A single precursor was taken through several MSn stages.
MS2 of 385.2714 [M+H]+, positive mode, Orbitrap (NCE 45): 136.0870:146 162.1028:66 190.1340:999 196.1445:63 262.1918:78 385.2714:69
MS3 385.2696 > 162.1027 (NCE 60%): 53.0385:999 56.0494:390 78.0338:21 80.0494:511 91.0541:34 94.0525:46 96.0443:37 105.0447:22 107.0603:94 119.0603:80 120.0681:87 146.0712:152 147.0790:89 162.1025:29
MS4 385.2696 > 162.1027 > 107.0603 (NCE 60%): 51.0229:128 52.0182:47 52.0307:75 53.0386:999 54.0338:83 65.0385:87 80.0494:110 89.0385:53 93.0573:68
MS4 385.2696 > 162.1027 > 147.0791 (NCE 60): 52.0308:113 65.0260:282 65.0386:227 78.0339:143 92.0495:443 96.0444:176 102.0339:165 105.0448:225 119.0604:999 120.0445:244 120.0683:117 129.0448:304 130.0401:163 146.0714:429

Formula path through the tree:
C21H33N6O+ -(C12H21N3O)-> C9H12N3+ -(C3H5N)-> C6H7N2+
C21H33N6O+ -(C12H21N3O)-> C9H12N3+ -(CH3)-> C8H9N3+
Q: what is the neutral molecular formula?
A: C21H32N6O
Q: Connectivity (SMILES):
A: CCc1cc(N2CCCC(Nc3cc(COC)nc(C(C)(C)C)n3)C2)ncn1
